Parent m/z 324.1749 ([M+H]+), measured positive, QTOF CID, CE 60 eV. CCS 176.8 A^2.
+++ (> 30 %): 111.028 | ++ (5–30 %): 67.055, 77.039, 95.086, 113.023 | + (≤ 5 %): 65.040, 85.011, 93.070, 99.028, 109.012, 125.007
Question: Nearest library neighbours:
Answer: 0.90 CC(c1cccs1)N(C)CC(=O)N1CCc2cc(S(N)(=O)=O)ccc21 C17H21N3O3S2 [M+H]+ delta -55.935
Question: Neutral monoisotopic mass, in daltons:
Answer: 323.1667
Question: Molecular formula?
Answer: C16H25N3O2S
Question: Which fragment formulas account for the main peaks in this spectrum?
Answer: 111.028 C6H7S+; 95.086 C7H11+; 77.039 C6H5+; 67.055 C5H7+
Question: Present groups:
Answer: amide; urea; thiophene
Question: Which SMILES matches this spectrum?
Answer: CN(CCc1cccs1)C(=O)NCC1CCC(C(N)=O)CC1
